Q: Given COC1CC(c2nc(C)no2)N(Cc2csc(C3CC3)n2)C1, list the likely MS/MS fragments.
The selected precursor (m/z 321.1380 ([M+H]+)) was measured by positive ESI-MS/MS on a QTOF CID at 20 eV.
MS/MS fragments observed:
237.106 100 C12H17N2OS+
205.080 12 C11H13N2S+
138.038 10 C7H8NS+
239.103 6
321.139 4 C15H21N4O2S+
